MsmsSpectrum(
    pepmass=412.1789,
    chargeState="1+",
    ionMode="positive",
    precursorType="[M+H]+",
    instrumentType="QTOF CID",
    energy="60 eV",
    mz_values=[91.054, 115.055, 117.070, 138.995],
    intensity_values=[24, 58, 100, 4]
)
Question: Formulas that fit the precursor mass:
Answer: C23H26ClN3O2 (+0.7 ppm), C11H28F3N7O2S2 (+4.4 ppm), C12H25F4N5O6 (-6.0 ppm); 114 CHNOPSFCl formulas within 10 ppm
Question: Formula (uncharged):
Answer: C23H26ClN3O2
Question: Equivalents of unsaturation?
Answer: 12
Question: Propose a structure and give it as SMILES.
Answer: O=C(NCCC(=O)N1CCN(CC=Cc2ccccc2)CC1)c1ccc(Cl)cc1
